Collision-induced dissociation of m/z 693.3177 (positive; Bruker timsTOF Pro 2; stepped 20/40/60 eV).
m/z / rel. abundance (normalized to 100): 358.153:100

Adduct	[2M+Na]+
Neutral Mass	335.1634
Formula	C20H21N3O2
